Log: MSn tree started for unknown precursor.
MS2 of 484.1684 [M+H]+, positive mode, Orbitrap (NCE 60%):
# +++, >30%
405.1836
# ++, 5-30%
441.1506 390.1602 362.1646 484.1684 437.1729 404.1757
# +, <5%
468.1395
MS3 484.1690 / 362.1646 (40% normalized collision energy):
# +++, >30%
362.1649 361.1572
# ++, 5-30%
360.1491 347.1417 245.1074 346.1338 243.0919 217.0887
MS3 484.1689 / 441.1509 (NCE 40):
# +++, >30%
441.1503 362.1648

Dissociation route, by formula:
C28H26N3O3S+, minus C3H6O3S gives C25H20N3+
formula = C28H25N3O3S
smiles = COc1ccc2cc(-c3c(-c4ccncc4)nc(-c4ccc(S(C)(=O)=O)cc4C)n3C)ccc2c1
